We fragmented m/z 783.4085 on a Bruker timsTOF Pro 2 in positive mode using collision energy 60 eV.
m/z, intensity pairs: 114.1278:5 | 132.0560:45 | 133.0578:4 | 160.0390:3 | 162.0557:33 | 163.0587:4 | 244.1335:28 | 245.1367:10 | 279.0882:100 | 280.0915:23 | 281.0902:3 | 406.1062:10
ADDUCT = [2M+H]+
FORMULA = C22H25N5O2
SMILES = CN(C(=O)c1ccccc1C(=O)NCc1nnc2ccccn12)C1CCCCC1
